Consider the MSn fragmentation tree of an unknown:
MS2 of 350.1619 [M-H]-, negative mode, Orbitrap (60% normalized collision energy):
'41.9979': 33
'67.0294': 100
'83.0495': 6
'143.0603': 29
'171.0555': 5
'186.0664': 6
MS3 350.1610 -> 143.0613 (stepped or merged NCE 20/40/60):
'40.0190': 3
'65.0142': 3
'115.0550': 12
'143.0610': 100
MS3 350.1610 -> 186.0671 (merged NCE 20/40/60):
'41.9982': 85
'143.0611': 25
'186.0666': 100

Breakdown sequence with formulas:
C19H20N5O2- -(C10H13N3O2)-> C9H7N2-
C19H20N5O2- -(C9H12N2O)-> C10H8N3O-
Formula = C19H21N5O2
Smiles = O=C(NC1CC(Cn2cccn2)CC1O)c1cccc(-c2ccn[nH]2)c1
Name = rac-N-[(1R,2R)-2-hydroxy-4-[(1H-pyrazol-1-yl)methyl]cyclopentyl]-3-(1H-pyrazol-3-yl)benzamide
